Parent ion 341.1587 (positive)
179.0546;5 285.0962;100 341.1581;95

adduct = [M+Na]+
formula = C16H22N4O3
fragments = 285.0962 C12H14N4NaO3+, 179.0546 C5H8N4NaO2+
smiles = Cn1cnn(CC(=O)NCc2ccccc2OC(C)(C)C)c1=O
name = N-{[2-(tert-butoxy)phenyl]methyl}-2-(4-methyl-5-oxo-4,5-dihydro-1H-1,2,4-triazol-1-yl)acetamide
instrument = Bruker timsTOF Pro 2
collision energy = 20 eV
ccs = 170.5
